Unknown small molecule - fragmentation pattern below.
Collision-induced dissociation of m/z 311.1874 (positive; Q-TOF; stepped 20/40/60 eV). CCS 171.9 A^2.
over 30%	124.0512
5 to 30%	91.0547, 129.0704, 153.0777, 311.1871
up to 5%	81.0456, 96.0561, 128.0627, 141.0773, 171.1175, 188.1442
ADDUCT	[M+H]+
NEUTRAL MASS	310.1794
PRECURSOR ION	C18H23N4O+
FORMULA	C18H22N4O
RDBE	10
GROUPS	urea, benzene ring, pyrazole
SMILES	Cn1cc(NC(=O)N2CC3CCCCC32c2ccccc2)cn1
